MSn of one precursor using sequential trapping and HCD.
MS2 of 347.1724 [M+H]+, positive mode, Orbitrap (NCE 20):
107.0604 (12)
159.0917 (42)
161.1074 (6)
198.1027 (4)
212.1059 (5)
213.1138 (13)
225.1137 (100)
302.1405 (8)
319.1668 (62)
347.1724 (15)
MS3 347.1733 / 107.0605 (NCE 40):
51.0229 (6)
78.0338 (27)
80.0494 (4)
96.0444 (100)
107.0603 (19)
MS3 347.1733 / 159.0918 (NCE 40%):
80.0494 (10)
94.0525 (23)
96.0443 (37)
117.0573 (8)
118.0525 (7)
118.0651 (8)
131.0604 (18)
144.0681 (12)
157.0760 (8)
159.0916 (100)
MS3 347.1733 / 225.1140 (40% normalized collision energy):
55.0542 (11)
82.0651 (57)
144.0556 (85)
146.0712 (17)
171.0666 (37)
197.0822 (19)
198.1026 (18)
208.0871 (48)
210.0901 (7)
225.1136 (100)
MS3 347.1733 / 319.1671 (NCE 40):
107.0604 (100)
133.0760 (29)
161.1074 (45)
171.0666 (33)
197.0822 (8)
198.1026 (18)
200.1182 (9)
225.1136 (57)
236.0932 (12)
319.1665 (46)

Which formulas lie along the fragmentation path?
C18H19N8+, minus C12H12N6 gives C6H7N2+
C18H19N8+, minus C8H8N6 gives C10H11N2+
C18H19N8+, minus N2 gives C18H19N6+
- Elemental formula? C18H18N8
- Proposed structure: c1ccc(NCC2CCN(c3nc4ccccc4n4nnnc34)C2)nc1
